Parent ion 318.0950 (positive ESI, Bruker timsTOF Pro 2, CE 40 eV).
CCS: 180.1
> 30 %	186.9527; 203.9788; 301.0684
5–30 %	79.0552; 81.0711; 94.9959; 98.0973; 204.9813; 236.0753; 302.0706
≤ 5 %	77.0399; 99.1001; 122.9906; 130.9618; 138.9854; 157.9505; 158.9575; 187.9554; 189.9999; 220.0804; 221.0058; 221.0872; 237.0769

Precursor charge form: [M+H]+
Composition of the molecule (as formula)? C12H19N3O3S2
Detected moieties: amide; primary amine; sulfonamide; piperidine; thiophene
Structure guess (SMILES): Cc1sc(C(=O)N2CCCCC2CN)cc1S(N)(=O)=O
